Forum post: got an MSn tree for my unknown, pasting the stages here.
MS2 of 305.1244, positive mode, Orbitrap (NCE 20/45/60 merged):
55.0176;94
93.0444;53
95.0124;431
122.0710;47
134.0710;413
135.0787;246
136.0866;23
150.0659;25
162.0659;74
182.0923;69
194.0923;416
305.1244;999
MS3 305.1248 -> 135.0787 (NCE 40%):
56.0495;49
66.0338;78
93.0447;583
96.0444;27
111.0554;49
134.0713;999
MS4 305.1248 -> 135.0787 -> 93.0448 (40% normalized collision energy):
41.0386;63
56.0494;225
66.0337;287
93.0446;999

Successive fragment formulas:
C14H17N4O4+ -(C7H8NO4)-> C7H9N3+ -(C2H4N)-> C5H5N2+
Question: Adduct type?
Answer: [M+H]+
Question: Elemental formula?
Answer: C14H16N4O4
Question: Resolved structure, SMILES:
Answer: C(=O)(NCc1nnc2n1CC(C(=O)OC)CC2)c1ccco1
